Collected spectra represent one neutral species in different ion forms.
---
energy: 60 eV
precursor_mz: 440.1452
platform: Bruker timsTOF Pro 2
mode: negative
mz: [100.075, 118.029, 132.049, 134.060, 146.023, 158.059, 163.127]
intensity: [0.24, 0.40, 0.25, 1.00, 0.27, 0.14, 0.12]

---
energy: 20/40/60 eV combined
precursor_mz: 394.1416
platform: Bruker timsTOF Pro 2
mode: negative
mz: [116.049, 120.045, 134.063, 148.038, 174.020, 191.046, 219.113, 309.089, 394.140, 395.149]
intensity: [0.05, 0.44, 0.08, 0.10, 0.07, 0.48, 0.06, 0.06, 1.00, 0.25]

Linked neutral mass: 395.1470 from 440.1452 as [M+HCOO]-; 395.1489 from 394.1416 as [M-H]-
Question: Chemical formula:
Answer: C21H21N3O5
Question: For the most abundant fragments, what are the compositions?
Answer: from the [M-H]- precursor, 309.089 C17H13N2O4-; 219.113 C12H15N2O2-; 191.046 C9H7N2O3-; 174.020 C9H4NO3-; 120.045 C7H6NO-
Question: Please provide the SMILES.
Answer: CCCNC(=O)C1CN(C(=O)Cn2c(=O)oc3ccccc32)c2ccccc2O1
